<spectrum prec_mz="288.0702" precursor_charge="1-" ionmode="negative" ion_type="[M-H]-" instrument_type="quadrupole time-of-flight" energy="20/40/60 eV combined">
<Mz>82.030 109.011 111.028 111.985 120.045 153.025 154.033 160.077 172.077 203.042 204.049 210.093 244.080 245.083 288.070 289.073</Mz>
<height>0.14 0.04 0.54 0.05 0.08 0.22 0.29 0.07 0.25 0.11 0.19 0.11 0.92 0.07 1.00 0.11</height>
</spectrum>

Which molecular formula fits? C15H15NO3S
SMILES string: O=C(CCc1cccs1)NCc1ccc(C(=O)O)cc1
